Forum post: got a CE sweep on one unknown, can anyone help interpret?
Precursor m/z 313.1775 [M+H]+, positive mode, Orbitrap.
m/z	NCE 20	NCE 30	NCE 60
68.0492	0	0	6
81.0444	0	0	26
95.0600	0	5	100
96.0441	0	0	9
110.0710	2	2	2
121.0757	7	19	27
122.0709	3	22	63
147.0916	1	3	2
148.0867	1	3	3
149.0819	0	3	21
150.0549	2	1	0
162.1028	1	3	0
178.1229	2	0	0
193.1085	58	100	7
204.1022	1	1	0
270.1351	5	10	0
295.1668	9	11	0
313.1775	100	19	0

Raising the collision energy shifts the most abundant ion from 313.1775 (C16H21N6O+) to 95.0600 (C5H7N2+).
Fragments	295.1668 C16H19N6+, 193.1085 C9H13N4O+, 149.0819 C7H9N4+, 122.0709 C6H8N3+, 121.0757 C7H9N2+, 95.0600 C5H7N2+, 81.0444 C4H5N2+
Formula	C16H20N6O
Smiles	CNc1nc(C)cc(C(=O)N2CCN(c3ccccn3)CC2)n1
